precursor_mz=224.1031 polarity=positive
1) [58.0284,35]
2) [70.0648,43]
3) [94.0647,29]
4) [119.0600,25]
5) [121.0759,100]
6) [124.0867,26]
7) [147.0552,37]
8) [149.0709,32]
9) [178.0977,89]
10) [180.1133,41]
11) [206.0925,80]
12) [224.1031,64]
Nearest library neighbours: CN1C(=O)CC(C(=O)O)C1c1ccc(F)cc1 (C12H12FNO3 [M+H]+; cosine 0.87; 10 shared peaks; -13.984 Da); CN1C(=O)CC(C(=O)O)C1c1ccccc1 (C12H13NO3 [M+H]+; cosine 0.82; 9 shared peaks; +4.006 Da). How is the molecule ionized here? [M+H]+. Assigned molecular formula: C10H13N3O3. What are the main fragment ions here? 206.0925 C10H12N3O2+; 180.1133 C9H14N3O+; 178.0977 C9H12N3O+; 149.0709 C8H9N2O+; 147.0552 C8H7N2O+; 121.0759 C7H9N2+; 70.0648 C4H8N+; 58.0284 C2H4NO+. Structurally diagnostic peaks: 70.0648 = pyrrolinium (proline/pyrrolidine immonium). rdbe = 6. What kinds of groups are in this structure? carboxylic acid; lactam; pyrazole. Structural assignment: CN1C(=O)CC(C(=O)O)C1c1cnn(C)c1. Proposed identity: 1-methyl-2-(1-methyl-1H-pyrazol-4-yl)-5-oxopyrrolidine-3-carboxylic acid. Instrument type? Orbitrap ID-X. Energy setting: merged NCE 20/30/60.
